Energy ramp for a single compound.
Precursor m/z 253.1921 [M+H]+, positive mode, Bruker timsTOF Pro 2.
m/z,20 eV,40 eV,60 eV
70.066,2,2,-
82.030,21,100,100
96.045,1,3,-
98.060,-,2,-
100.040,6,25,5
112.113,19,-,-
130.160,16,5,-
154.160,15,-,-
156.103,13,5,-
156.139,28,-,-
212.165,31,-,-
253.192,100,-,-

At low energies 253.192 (C14H25N2O2+) dominates the spectrum; 82.030 (C4H4NO+) does so at high energies.
1. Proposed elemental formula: C14H24N2O2
2. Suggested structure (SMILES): CCCCN(CCCC)C(=O)Cc1cc(C)no1
